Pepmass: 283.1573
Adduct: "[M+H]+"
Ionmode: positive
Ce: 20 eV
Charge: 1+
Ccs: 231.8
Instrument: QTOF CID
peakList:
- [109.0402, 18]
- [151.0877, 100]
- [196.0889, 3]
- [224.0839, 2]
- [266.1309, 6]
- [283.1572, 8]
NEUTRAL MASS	282.1492
NEUTRAL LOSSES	H3N (ammonia) to 266.1309
FORMULA	C13H19FN4O2
SMILES	Cc1c(C(=O)N2CC(F)CC2C(N)=O)cnn1C(C)C
